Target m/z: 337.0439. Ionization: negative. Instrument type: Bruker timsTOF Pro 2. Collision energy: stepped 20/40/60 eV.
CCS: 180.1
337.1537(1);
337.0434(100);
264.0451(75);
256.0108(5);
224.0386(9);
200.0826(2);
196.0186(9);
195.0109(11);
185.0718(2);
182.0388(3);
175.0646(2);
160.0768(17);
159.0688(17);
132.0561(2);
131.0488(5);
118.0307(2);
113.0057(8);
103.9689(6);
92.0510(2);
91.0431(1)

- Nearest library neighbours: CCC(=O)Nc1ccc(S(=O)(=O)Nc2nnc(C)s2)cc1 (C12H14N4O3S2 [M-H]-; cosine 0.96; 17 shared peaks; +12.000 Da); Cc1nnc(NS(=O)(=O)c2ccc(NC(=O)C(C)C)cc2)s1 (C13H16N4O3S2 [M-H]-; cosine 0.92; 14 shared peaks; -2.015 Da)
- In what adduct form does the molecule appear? [M-H]-
- Assigned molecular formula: C13H14N4O3S2
- Precursor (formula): C13H13N4O3S2-
- Which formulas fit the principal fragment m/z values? 224.0386 C10H10NO3S-; 195.0109 C9H7O3S-; 160.0768 C10H10NO-; 131.0488 C9H7O-; 113.0057 C5H5OS-
- Structure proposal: Cc1nnc(NS(=O)(=O)c2ccc(NC(=O)C3CC3)cc2)s1
